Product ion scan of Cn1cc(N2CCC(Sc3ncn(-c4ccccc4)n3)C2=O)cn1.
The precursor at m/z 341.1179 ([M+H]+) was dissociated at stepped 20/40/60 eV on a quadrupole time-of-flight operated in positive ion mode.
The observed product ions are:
108.057:7 110.072:30 119.062:5 136.051:4 136.088:4 146.072:48 164.083:22 178.044:29 196.055:34 341.118:100
CCS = 182.2
